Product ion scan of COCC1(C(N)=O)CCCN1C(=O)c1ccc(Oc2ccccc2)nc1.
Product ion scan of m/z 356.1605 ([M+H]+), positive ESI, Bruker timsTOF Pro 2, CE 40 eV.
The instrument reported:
mz = np.array([105.070,114.092,142.066,170.061,171.067,198.056,200.070])
height = np.array([2,3,4,18,10,100,12])
ann = ["","C6H12NO+","C10H8N+","C11H8NO+","","C12H8NO2+","C12H10NO2+"]
